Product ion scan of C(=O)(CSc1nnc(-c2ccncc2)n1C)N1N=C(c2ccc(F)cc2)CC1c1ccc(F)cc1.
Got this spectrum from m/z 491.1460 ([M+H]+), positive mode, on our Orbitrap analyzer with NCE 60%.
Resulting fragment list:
strong (>30%): 132.0555 233.0493 [C10H9N4OS+] 105.0446
medium (5-30%): 205.0543 [C9H9N4S+] 257.0885 [C15H11F2N2+] 109.0447 [C7H6F+] 242.0776 [C15H10F2N+] 161.0821 [C8H9N4+] 106.0286 121.0447 [C8H6F+] 163.0665 [C9H8FN2+] 271.1043 [C16H13F2N2+] 160.0506
weak (<5%): 122.0400 [C7H5FN+] 192.0463 [C8H8N4S+] 151.0665 [C8H8FN2+]
